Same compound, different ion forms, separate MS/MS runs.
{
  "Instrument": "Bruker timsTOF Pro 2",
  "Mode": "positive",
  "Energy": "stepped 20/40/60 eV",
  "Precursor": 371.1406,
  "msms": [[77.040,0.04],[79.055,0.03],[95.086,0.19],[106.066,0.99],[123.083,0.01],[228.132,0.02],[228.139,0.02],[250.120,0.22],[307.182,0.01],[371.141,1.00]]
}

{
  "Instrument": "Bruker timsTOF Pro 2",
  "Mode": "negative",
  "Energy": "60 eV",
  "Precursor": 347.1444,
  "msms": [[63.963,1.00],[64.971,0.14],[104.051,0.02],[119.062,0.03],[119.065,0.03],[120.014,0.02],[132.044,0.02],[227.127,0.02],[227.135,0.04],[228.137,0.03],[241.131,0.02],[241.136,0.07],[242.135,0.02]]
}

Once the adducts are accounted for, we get 348.1514 from 371.1406 as [M+Na]+, 348.1517 from 347.1444 as [M-H]-.
Question: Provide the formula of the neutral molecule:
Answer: C18H24N2O3S
Question: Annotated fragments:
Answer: from the [M-H]- precursor, 64.971 HO2S-; 63.963 O2S-
Question: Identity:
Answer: N-(4-{[(prop-2-en-1-yl)sulfamoyl]methyl}phenyl)bicyclo[2.2.1]heptane-2-carboxamide
Question: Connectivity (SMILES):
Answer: C=CCNS(=O)(=O)Cc1ccc(NC(=O)C2CC3CCC2C3)cc1
